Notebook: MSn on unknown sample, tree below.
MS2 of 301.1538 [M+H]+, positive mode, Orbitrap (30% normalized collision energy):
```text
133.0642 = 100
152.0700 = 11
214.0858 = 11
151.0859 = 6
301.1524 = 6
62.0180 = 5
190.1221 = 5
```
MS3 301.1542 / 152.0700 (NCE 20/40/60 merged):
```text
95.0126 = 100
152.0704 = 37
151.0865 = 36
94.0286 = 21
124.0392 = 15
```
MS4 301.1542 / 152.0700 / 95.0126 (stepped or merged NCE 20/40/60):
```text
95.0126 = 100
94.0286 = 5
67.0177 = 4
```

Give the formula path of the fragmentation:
C17H21N2O3+, minus C9H11NO gives C8H10NO2+, minus C3H7N gives C5H3O2+
Molecular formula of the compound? C17H20N2O3
Report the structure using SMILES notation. Cc1ccc(C(=O)NCCCNC(=O)c2ccco2)cc1C
